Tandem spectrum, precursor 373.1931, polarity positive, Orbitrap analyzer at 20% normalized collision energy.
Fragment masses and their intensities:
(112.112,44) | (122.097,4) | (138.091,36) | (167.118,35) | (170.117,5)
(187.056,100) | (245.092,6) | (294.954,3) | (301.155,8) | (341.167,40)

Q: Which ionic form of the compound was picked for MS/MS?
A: [M+H]+
Q: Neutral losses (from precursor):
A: CH4O (methanol) to 341.167
Q: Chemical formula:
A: C18H26F2N2O4
Q: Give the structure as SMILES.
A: COc1ccc(CNC(=O)N2CCCC(C)(OC)CC2)cc1OC(F)F
